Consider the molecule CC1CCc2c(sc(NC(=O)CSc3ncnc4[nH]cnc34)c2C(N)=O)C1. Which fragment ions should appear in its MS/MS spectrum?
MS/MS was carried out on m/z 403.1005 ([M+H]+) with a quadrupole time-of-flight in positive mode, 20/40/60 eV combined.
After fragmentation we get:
- 91.055: 10
- 119.036: 9 = C5H3N4+
- 164.017: 11 = C8H6NOS+
- 165.024: 58 = C6H5N4S+
- 193.019: 70 = C7H5N4OS+
- 194.065: 17 = C10H12NOS+
- 206.064: 71 = C11H12NOS+
- 220.043: 22 = C11H10NO2S+
- 234.059: 10 = C12H12NO2S+
- 312.001: 11 = C13H6N5OS2+
- 326.016: 19 = C14H8N5OS2+
- 334.076: 20
- 368.064: 100 = C17H14N5OS2+
- 370.062: 15
- 386.074: 86 = C17H16N5O2S2+
- 388.073: 12
CCS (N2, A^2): 199.2
